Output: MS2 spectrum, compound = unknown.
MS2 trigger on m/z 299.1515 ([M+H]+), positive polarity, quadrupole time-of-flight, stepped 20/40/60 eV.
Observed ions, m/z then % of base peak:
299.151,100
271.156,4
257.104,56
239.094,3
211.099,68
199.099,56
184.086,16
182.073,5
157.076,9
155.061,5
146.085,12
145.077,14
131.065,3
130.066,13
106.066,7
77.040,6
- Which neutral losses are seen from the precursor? C3H6 (propene) to 257.104, C4H8O2 (C4H8O2) to 211.099
- Formula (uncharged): C16H18N4O2
- Output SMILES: c1(-n2nc(C#N)c(C)c2NC(=O)COC(C)C)ccccc1
